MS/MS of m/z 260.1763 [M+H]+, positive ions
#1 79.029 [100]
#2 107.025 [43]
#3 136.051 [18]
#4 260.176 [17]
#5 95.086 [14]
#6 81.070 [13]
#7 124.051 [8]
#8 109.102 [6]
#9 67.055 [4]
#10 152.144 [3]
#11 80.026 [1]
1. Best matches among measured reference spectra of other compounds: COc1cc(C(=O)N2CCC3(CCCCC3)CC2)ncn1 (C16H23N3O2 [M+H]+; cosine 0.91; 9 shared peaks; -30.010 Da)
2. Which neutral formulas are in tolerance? C15H21N3O (+2.2 ppm), C12H22FN3O2 (-2.2 ppm), C14H26ClNO (-4.9 ppm), C10H21F4N3 (+7.2 ppm); 6 CHNOPSFCl formulas within 10 ppm
3. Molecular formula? C15H21N3O
4. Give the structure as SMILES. O=C(c1cnccn1)N1CCC2(CCCCC2)CC1
5. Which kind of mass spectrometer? Bruker timsTOF Pro 2
6. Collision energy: 40 eV
7. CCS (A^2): 160.6
